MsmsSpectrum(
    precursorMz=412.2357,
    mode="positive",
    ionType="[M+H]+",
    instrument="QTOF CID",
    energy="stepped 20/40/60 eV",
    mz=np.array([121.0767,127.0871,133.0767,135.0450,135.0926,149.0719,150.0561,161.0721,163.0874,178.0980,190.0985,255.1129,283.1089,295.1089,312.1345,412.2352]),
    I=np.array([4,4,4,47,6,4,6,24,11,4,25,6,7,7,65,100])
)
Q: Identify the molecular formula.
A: C22H29N5O3
Q: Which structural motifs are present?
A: amide, secondary amine, tertiary amine, benzene ring, piperazine, pyrazole
Q: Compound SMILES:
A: CN1CCN(C(=O)c2cnn3c2CC(CNCc2cccc4c2OCO4)CC3)CC1
